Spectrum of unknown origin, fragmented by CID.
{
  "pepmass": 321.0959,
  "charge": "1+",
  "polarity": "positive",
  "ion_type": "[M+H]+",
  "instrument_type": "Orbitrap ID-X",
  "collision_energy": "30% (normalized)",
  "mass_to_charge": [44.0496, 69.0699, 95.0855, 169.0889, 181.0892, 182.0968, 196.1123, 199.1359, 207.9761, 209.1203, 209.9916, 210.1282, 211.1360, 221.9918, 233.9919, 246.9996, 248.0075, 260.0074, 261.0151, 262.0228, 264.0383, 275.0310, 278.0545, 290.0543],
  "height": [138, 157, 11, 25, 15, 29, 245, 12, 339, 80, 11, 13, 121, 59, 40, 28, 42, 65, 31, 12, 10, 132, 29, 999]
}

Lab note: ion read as [M+H]+, so M = 321.0959 - 1.0073 = 320.0886 Da.
The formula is C16H21BrN2 (-0.6 ppm, RDBE 7).
The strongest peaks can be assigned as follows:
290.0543 C15H17BrN+, loss of methylamine (CH5N)
275.0310 C14H14BrN+, loss of C2H8N
260.0074 C13H11BrN+, loss of C3H11N
211.1360 C15H17N+, loss of CH5BrN
209.1203 C15H15N+, loss of CH7BrN
207.9761 C9H7BrN+, loss of C7H15N
196.1123 C14H14N+, loss of C2H8BrN
69.0699 C5H9+, loss of C11H13BrN2
44.0496 C2H6N+, loss of C14H16BrN
Natural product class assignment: Alkaloids; Tryptophan alkaloids
Where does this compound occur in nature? Flustra foliacea
These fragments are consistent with desformylflustrabromine, C16H21BrN2 (C=CC(C)(C)c1[nH]c2cc(Br)ccc2c1CCNC).
